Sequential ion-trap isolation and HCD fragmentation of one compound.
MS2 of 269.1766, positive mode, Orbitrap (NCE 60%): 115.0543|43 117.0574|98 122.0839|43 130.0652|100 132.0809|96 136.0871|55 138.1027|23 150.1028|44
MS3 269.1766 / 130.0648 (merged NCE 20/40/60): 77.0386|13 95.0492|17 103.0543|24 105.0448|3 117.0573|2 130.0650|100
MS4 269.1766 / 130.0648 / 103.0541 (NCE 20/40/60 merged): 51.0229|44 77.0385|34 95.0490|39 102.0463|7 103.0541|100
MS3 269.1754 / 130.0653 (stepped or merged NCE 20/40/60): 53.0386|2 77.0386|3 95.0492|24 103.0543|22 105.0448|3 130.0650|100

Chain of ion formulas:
C16H21N4+, minus C7H13N3 gives C9H8N+, minus CHN gives C8H7+
Precursor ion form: [M+H]+
Which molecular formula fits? C16H20N4
Propose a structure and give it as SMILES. CC(C)c1cc(N2CCCC2c2cccnc2)ncn1
